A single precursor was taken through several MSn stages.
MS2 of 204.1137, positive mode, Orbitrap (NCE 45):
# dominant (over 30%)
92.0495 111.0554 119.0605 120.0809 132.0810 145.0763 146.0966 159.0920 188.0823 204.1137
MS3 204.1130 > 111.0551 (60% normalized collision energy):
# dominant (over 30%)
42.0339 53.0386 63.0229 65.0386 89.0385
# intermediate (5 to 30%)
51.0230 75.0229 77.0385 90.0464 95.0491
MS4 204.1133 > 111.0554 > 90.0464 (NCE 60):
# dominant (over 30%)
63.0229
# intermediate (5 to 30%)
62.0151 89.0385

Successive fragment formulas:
C11H14N3O+ -(C6H7N)-> C5H7N2O+
Q: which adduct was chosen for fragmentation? [M+H]+. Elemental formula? C11H13N3O. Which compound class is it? Benzene and substituted derivatives / Aniline and substituted anilines. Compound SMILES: CC1CC(=O)NN=C1c1ccc(N)cc1.
